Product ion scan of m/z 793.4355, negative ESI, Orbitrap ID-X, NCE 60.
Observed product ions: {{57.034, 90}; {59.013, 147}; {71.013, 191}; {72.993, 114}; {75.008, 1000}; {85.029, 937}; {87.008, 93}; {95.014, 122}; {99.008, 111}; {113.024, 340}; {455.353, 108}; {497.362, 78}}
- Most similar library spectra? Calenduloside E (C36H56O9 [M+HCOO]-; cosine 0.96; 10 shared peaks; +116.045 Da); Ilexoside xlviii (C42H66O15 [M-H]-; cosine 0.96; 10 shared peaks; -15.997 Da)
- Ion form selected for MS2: [M-H]-
- Monoisotopic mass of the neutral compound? 794.4453
- Suggest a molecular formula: C42H66O14
- What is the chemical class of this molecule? Lipids and lipid-like molecules > Prenol lipids > Terpene glycosides
- How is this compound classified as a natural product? Terpenoids; Triterpenoids; Oleanane triterpenoids
- Putative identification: Wedelin
- Any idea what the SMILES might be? C12CCC3(C)C(CC=C4C5CC(C)(C)CCC5(C(=O)OC5OC(CO)C(O)C(O)C5O)CCC43C)C1(C)CCC(OC1OC(C(=O)O)C(O)C(O)C1O)C2(C)C
- Which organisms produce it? Panax japonicus, Chenopodium quinoa and others
